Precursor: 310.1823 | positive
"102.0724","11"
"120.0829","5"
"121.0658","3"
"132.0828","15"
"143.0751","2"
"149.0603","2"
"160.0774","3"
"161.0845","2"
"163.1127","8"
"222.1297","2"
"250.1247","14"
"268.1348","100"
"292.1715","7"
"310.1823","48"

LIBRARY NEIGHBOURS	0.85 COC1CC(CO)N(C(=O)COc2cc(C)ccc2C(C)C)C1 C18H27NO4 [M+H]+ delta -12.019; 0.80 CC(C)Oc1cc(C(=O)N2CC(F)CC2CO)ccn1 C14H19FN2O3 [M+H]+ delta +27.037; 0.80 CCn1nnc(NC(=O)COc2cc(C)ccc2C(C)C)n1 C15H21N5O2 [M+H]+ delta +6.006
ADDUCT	[M+H]+
NEUTRAL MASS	309.1740
CANDIDATE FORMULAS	C17H24FNO3 (+3.2 ppm), C17H27NO2S (-4.0 ppm), C13H23N7S (+4.7 ppm), C15H21F2N5 (-4.8 ppm); 19 CHNOPSFCl formulas within 10 ppm
FORMULA	C17H24FNO3
FRAGMENTS	292.1715 C17H23FNO2+, 268.1348 C14H19FNO3+, 250.1247 C14H17FNO2+, 132.0828 C6H11FNO+, 102.0724 C5H9FN+
NEUTRAL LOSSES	H2O (water) to 292.1715; C3H6 (propene) to 268.1348
RDBE	6
SMILES	Cc1ccc(C(C)C)c(OCC(=O)N2CC(F)CC2CO)c1
INSTRUMENT	Bruker timsTOF Pro 2
COLLISION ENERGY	20 eV
CCS	176.8
